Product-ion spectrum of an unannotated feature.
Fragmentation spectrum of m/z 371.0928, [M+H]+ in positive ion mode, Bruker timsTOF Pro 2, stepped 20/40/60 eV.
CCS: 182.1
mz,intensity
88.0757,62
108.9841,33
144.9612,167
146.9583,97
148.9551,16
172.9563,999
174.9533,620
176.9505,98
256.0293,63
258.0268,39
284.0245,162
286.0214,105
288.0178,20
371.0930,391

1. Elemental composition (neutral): C17H20Cl2N2O3
2. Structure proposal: O=C(c1ccc(Cl)cc1Cl)N1CCC(C(=O)N2CCOCC2)CC1
3. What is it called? 4-[1-(2,4-dichlorobenzoyl)piperidine-4-carbonyl]morpholine
